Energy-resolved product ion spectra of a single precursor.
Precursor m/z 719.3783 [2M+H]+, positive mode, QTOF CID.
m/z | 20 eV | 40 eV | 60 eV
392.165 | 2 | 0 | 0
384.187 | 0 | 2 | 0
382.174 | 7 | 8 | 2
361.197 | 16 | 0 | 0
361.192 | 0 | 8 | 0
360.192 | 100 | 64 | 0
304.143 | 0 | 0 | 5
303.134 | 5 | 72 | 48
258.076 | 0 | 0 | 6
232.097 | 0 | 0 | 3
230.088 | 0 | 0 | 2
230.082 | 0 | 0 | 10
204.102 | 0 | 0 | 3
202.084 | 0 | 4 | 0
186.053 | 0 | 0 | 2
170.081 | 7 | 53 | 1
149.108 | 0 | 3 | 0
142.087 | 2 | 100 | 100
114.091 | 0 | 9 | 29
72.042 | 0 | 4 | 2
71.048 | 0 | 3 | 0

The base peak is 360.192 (C19H26N3O4+) when the collision energy is low and 142.087 (C7H12NO2+) when it is high.
{"fragments": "360.192 C19H26N3O4+, 303.134 C16H19N2O4+, 230.082 C13H12NO3+, 170.081 C8H12NO3+, 142.087 C7H12NO2+, 114.091 C6H12NO+", "formula": "C19H25N3O4", "smiles": "Cc1ccc(C(=O)NC2CC2)cc1NC(=O)C1CCC(C(=O)N(C)C)O1", "name": "rac-(2R,5S)-N5-[5-(cyclopropylcarbamoyl)-2-methylphenyl]-N2,N2-dimethyloxolane-2,5-dicarboxamide"}
